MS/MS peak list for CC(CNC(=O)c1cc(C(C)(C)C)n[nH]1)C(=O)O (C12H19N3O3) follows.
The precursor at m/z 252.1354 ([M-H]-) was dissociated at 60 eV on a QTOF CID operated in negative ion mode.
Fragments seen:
strong (>30%): 81.0462 107.0618 123.0932 132.0570
medium (5-30%): 85.0295 102.0559 108.0672 148.0877
Collision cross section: 166.8
